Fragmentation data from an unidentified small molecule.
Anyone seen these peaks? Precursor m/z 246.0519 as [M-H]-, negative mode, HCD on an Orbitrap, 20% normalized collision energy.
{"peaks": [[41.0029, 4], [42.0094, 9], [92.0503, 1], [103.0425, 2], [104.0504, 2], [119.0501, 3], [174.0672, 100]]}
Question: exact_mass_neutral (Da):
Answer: 247.0593
Question: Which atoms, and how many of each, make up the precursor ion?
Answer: C11H8N3O4-
Question: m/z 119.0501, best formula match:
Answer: C8H7O-
Question: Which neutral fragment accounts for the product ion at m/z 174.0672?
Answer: C2O3
Question: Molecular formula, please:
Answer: C11H9N3O4
Question: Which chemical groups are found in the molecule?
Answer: carboxylic acid, ketone, benzene ring
Question: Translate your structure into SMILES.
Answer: [N-]=[N+]=NCc1cccc(C(O)=CC(=O)C(=O)O)c1
Question: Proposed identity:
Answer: HIV-1 Integrase Inhibitor
